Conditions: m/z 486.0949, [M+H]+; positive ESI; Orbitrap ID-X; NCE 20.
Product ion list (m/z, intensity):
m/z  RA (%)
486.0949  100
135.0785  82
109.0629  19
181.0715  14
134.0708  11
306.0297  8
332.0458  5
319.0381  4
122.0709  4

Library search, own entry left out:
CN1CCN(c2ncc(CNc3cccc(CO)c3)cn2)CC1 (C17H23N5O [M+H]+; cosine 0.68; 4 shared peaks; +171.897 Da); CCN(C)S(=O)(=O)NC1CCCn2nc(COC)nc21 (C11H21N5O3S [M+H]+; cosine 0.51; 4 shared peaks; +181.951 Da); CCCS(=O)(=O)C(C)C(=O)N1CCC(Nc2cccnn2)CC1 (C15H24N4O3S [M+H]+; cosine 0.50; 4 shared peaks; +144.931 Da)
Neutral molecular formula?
C20H17Cl2N9O2
Substructures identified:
nitro, benzene ring, pyridine, imidazole, pyrimidine, aryl chloride
Proposed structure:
n1(-c2cnc(NCCNc3ccc([N+](=O)[O-])c(N)n3)nc2-c2ccc(Cl)cc2Cl)ccnc1
